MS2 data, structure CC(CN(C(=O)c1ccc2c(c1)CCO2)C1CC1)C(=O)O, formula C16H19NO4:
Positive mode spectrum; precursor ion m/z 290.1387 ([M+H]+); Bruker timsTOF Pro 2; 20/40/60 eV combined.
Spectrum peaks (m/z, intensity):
msms = [(147.045, 100), (119.050, 10), (91.055, 16)]
CCS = 165.3
